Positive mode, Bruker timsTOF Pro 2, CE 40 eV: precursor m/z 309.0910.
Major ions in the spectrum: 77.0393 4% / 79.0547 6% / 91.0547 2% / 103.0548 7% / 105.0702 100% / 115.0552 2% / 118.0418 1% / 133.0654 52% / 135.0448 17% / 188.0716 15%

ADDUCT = [M+H]+
FORMULA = C14H16N2O4S
SMILES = COc1ccccc1-c1cnc(CN2CCCS2(=O)=O)o1
NAME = 2-{[5-(2-methoxyphenyl)-1,3-oxazol-2-yl]methyl}-1lambda6,2-thiazolidine-1,1-dione
